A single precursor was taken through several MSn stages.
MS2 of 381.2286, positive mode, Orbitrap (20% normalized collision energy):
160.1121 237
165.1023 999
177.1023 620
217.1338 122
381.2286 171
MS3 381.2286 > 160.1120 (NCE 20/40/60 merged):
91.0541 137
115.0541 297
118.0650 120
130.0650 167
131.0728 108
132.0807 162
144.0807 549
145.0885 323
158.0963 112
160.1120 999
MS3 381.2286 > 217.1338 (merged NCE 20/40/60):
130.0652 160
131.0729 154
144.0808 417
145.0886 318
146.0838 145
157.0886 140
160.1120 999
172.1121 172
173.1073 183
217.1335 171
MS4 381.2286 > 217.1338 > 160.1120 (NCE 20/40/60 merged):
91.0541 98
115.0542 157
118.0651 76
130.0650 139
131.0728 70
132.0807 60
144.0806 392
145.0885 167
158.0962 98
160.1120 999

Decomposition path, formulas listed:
C22H29N4O2+ -(C11H15N3O2)-> C11H14N+
C22H29N4O2+ -(C9H12N2O)-> C13H17N2O+ -(C2H3NO)-> C11H14N+
- Name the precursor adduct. [M+H]+
- Which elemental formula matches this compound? C22H28N4O2
- Any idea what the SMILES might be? c1cnc(N2CCOCC2)c(CNC(=O)C2(c3ccc(N(C)C)cc3)CC2)c1
